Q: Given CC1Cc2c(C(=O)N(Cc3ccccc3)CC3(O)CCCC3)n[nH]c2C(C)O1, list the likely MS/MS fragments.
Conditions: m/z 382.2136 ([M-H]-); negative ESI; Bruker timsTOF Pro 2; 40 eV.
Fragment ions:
mass=107.0616;height=84 = C6H7N2-
mass=134.0487;height=8 = C7H6N2O-
mass=151.0512;height=11 = C7H7N2O2-
mass=151.0881;height=42 = C8H11N2O-
mass=195.0779;height=15
mass=223.0873;height=6 = C14H11N2O-
mass=239.1072;height=9
mass=240.1140;height=12 = C14H14N3O-
mass=254.1302;height=100 = C15H16N3O-
mass=284.1404;height=8 = C16H18N3O2-
mass=298.1577;height=12 = C17H20N3O2-
mass=320.1770;height=21 = C20H22N3O-
mass=338.1884;height=21 = C20H24N3O2-
mass=364.2041;height=12 = C22H26N3O2-
mass=382.2153;height=12 = C22H28N3O3-
Collision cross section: 201.8
